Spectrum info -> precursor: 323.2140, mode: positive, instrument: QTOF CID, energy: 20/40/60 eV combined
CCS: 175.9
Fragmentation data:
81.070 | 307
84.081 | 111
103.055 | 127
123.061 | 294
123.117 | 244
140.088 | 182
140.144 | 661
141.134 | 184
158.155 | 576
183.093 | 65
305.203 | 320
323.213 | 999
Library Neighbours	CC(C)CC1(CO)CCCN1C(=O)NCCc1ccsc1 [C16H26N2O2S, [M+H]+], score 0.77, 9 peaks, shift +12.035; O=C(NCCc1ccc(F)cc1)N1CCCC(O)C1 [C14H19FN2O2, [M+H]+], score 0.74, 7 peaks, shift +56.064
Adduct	[M+H]+
Candidate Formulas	C17H32ClFO2 (-2.4 ppm), C18H27FN2O2 (+3.3 ppm), C18H30N2OS (-3.6 ppm), C13H28ClFN6 (+6.0 ppm), C13H30N4O3S (+8.9 ppm); 18 CHNOPSFCl formulas within 10 ppm
Formula	C18H27FN2O2
Fragments	305.203 C18H26FN2O+; 158.155 C9H20NO+; 140.144 C9H18N+; 140.088 C8H11FN+; 123.117 C9H15+; 123.061 C8H8F+; 103.055 C8H7+; 81.070 C6H9+
Neutral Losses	H2O (water) to 305.203
Smiles	CC(C)CC1(CO)CCCN1C(=O)NCCc1ccc(F)cc1
